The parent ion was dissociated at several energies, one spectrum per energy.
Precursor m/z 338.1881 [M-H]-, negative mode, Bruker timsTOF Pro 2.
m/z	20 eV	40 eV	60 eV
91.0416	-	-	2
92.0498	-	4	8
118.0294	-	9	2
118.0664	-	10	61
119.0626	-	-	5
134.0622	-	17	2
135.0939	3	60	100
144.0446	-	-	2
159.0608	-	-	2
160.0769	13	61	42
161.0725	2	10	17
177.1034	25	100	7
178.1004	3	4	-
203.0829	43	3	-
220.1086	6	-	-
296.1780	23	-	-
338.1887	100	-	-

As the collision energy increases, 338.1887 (C20H24N3O2-) gives way to 135.0939 (C8H11N2-) as the dominant ion.
{"fragments": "296.1780 C18H22N3O-; 203.0829 C11H11N2O2-; 177.1034 C10H13N2O-; 161.0725 C9H9N2O-; 160.0769 C10H10NO-; 135.0939 C8H11N2-; 134.0622 C8H8NO-; 118.0664 C8H8N-", "formula": "C20H25N3O2", "smiles": "C(C)(NC(=O)NC(C)c1cccc(NC(C)=O)c1)c1ccc(C)cc1"}
